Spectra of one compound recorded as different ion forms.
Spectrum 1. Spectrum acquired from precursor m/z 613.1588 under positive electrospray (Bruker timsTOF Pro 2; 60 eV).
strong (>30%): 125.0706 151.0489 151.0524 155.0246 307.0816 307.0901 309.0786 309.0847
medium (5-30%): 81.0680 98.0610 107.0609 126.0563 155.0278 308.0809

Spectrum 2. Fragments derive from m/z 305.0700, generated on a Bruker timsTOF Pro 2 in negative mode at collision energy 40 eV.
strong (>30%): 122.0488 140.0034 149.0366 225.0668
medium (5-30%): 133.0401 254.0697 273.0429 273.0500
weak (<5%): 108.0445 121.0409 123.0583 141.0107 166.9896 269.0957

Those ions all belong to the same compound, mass 306.0758 from 613.1588 as [2M+H]+; 306.0773 from 305.0700 as [M-H]-.
Question: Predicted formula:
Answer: C15H15ClN2O3
Question: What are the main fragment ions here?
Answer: from the [2M+H]+ precursor, 155.0278 C8H8ClO+, 151.0489 C7H7N2O2+, 125.0706 C6H9N2O+, 107.0609 C6H7N2+, 81.0680 C6H9+
Question: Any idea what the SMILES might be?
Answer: COc1cccc(Cl)c1CC(=O)Nc1c[nH]c(=O)c(C)c1
